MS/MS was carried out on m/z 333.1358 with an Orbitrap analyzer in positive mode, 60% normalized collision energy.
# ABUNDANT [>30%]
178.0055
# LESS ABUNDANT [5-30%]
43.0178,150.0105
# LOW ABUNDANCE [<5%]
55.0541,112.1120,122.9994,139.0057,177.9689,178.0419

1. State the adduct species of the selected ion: [M+H]+
2. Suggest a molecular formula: C18H21ClN2O2
3. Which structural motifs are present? amide; benzene ring; piperidine; aryl chloride
4. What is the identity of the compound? 1-{[3-(2-chlorophenyl)-5-methyl-4-isoxazolyl]carbonyl}-3,5-dimethylpiperidine
5. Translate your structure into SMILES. Cc1onc(-c2ccccc2Cl)c1C(=O)N1CC(C)CC(C)C1
